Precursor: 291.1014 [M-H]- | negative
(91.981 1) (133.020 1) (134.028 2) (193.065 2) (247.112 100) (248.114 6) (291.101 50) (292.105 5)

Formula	C11H20N2O5S
Groups	carboxylic acid; sulfonamide; morpholine; pyrrolidine
Smiles	CC1CN(S(=O)(=O)N2CCC(C(=O)O)C2)CC(C)O1
Instrument	Bruker timsTOF Pro 2
Collision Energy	20 eV
Ccs	184.1
